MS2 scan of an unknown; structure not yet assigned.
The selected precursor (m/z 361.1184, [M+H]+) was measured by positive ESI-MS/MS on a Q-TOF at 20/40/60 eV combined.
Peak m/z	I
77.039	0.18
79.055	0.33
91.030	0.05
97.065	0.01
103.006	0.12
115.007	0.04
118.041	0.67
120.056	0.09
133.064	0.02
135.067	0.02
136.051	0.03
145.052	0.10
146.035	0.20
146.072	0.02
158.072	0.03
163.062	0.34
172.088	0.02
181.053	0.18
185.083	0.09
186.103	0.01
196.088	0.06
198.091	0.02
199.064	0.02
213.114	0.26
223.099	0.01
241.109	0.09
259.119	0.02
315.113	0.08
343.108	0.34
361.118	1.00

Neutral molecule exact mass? 360.1102. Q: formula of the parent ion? C16H18ClN6O2+. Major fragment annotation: 343.108 C16H16ClN6O+; 213.114 C12H13N4+; 181.053 C9H10ClN2+; 163.062 C7H7N4O+; 146.035 C7H4N3O+; 118.041 C6H4N3+; 79.055 C6H7+; 77.039 C6H5+. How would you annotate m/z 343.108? C16H16ClN6O+. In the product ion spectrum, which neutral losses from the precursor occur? H2O (water) to 343.108. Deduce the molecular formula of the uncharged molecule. C16H17ClN6O2. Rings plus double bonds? 11. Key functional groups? amide, alcohol, imidazole, pyrazole, pyrimidine, aryl chloride. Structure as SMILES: O=C(NC1CC(Cn2cc(Cl)cn2)CC1O)c1ccn2ccnc2n1.
